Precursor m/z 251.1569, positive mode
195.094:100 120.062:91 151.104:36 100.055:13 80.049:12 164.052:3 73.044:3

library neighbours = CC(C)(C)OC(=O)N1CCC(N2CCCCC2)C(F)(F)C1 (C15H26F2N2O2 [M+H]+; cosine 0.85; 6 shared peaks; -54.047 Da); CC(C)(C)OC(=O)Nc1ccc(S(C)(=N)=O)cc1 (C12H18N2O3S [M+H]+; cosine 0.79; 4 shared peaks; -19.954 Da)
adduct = [M+H]+
neutral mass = 250.1493
formula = C11H20F2N2O2
neutral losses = C4H8 (butene) to 195.094; C5H8O2 (a Boc group, as isobutene + CO2) to 151.104
smiles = CNCC1CC(F)(F)CN1C(=O)OC(C)(C)C
instrument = Orbitrap ID-X
collision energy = stepped or merged NCE 15/20/60
